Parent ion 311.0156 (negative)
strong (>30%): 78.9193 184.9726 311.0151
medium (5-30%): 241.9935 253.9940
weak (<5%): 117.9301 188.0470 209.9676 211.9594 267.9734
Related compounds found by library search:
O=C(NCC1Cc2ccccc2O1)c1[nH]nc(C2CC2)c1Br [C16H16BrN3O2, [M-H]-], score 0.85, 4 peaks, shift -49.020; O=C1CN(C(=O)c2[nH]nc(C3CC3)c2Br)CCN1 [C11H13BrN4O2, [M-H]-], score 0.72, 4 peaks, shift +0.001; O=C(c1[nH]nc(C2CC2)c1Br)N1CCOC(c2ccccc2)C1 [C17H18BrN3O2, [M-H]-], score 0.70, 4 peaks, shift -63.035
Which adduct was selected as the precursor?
[M-H]-
Uncharged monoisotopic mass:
312.0222
Write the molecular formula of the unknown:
C11H13BrN4O2
Fragment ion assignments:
267.9734 C9H7BrN3O2-, 253.9940 C9H9BrN3O-, 241.9935 C8H9BrN3O-, 188.0470 C9H6N3O2-, 184.9726 C6H6BrN2-, 78.9193 Br-
What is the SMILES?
CN1CN(C(=O)c2[nH]nc(C3CC3)c2Br)CC1=O
Instrument:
Bruker timsTOF Pro 2
CE:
20/40/60 eV combined
Collision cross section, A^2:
163.7
